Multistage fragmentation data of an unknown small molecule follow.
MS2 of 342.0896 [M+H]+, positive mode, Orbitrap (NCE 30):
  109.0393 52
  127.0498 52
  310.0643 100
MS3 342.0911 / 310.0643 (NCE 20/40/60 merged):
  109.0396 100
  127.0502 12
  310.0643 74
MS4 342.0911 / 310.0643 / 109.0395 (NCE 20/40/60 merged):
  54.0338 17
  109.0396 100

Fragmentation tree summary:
C17H16N3O3S+, minus CH4O gives C16H12N3O2S+, minus C11H7NOS gives C5H5N2O+
Formula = C17H15N3O3S
Smiles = COC(=O)c1sc(-c2ccccc2)cc1NC(=O)c1ccn(C)n1
